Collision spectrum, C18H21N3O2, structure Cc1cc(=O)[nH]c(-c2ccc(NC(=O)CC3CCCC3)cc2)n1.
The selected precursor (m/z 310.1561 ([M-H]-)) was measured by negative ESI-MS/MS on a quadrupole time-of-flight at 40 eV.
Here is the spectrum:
>30% | 199.0754,227.1191,310.1555 [C18H20N3O2-]
5-30% | 107.0251 [C5H3N2O-],117.0459,202.1236 [C13H16NO-]
<5% | 172.0641 [C10H8N2O-],184.0645 [C11H8N2O-],226.0625 [C12H8N3O2-],240.0791 [C13H10N3O2-]
Collision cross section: 197.4
